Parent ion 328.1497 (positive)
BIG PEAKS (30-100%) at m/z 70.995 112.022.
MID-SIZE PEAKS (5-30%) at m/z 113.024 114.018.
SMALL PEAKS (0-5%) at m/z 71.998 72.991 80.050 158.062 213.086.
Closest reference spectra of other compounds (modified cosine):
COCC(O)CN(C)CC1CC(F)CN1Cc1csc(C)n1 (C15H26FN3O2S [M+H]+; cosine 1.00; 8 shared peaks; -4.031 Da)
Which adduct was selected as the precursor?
[M+H]+
Formula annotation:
C15H22FN3O2S
Proposed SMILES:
C1(F)CC(CN(C)C2CCOC2=O)N(Cc2csc(C)n2)C1
Which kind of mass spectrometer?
Bruker timsTOF Pro 2
CE:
60 eV
CCS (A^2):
169.9
